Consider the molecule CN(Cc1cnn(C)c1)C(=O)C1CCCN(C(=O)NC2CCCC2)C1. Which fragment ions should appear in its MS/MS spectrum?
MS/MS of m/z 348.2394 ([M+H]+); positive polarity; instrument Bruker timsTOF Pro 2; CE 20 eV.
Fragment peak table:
mz[348.2407] = 32.1 C18H30N5O2+
mz[263.1513] = 5.5 C13H19N4O2+
mz[252.1713] = 9.3 C13H22N3O2+
mz[237.1714] = 100.0 C12H21N4O+
mz[223.1450] = 11.5 C12H19N2O2+
mz[169.0983] = 7.0 C8H13N2O2+
mz[141.1029] = 9.6 C7H13N2O+
mz[95.0612] = 93.1 C5H7N2+
